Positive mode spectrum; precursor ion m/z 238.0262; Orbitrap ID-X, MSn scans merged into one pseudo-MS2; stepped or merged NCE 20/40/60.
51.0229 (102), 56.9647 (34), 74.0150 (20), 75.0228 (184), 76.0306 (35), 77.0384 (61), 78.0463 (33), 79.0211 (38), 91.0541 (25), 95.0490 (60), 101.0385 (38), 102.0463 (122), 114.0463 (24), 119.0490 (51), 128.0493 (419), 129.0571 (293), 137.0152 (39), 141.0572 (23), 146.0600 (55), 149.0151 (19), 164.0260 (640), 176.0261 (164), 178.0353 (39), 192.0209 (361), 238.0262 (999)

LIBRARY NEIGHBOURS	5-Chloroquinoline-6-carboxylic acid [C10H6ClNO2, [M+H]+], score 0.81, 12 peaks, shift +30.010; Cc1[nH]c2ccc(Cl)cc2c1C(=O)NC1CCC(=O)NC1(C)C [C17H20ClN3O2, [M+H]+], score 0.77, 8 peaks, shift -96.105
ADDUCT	[M+H]+
CANDIDATE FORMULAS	C9H10ClF2NS (-0.6 ppm), C10H8NO4P (-0.7 ppm), C11H8ClNO3 (-1.5 ppm), C6H9Cl2N5O (+2.1 ppm); 10 CHNOPSFCl formulas within 5 ppm
FORMULA	C11H8ClNO3
FRAGMENTS	192.0209 C10H7ClNO+; 176.0261 C10H7ClN+; 164.0260 C9H7ClN+; 129.0571 C9H7N+; 128.0493 C9H6N+
NAME	6-chloro-1-methyl-4-oxo-1,4-dihydroquinoline-3-carboxylic acid
SMILES	Cn1cc(C(=O)O)c(=O)c2cc(Cl)ccc21
